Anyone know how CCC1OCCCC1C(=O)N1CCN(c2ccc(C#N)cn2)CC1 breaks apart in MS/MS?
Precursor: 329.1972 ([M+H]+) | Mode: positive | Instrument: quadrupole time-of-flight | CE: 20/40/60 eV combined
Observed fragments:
329.198:100; 189.114:86; 113.097:80; 146.072:61; 141.092:36; 95.086:35; 71.049:31; 172.087:22
103.030:15; 173.084:13; 215.093:13; 67.054:9; 119.061:6; 93.070:5; 311.187:4; 144.057:4
CCS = 183.8
